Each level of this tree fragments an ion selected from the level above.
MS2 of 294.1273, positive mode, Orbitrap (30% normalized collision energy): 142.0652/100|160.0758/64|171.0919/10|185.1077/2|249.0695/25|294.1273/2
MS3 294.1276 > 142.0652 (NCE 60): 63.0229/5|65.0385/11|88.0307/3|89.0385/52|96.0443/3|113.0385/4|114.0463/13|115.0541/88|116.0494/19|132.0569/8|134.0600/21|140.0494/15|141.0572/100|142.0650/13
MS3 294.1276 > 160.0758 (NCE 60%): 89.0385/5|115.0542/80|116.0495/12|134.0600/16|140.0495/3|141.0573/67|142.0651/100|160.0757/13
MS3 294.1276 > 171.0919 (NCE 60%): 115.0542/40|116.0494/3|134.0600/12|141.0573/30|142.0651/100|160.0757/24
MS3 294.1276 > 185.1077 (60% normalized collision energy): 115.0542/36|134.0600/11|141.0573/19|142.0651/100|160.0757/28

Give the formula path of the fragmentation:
C14H20N3O2S+ -(C4H12N2O2S)-> C10H8N+
C14H20N3O2S+ -(C3H9NO2S)-> C11H11N2+
C14H20N3O2S+ -(C2H7NO2S)-> C12H13N2+
Determine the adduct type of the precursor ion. [M+H]+. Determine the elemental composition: C14H19N3O2S. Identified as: N,N-dimethyl-2-{[(quinolin-8-yl)methyl]amino}ethane-1-sulfonamide. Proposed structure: CN(C)S(=O)(=O)CCNCc1cccc2cccnc12.
